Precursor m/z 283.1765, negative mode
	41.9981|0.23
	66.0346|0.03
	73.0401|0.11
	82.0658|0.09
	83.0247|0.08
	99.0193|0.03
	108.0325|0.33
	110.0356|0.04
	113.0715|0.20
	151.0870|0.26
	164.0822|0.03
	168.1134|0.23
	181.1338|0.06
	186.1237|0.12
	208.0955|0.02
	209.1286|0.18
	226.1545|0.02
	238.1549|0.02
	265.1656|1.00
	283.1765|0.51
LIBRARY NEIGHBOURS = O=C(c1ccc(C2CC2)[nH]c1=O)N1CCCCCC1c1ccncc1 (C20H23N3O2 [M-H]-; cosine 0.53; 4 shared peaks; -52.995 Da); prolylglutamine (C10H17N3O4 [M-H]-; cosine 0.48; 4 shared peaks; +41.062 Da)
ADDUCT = [M-H]-
CANDIDATE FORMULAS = C8H25ClN8O (-0.7 ppm), C13H27ClF2N2 (+2.4 ppm), C11H26F2N4S (-3.0 ppm), C13H24N4O3 (-3.7 ppm), C11H23F3N4O (+4.9 ppm)
FORMULA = C13H24N4O3
FRAGMENTS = 265.1656 C13H21N4O2-; 168.1134 C8H14N3O-; 151.0870 C8H11N2O-; 108.0325 C5H4N2O-; 41.9981 CNO-
NEUTRAL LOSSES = H2O (water) to 265.1656
SMILES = CC(C)CC(NC(=O)C1CCCN1)C(=O)NCC(N)=O
NAME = Melanostatin
INSTRUMENT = Orbitrap ID-X, MSn scans merged into one pseudo-MS2
COLLISION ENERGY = NCE 20/30/40/60 merged
